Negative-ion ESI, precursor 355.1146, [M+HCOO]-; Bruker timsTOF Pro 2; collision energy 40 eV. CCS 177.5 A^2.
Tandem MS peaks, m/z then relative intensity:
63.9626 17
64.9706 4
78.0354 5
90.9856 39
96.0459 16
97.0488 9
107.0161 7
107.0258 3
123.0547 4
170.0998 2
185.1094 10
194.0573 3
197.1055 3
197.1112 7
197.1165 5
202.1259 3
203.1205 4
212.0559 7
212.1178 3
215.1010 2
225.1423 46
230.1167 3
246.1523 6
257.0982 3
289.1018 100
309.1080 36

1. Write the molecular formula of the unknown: C12H20F2N2O3S
2. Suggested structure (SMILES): O=C(CN1CCCS1(=O)=O)NCC1CCC(F)(F)CC1
3. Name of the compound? N-[(4,4-difluorocyclohexyl)methyl]-2-(1,1-dioxo-1lambda6,2-thiazolidin-2-yl)acetamide
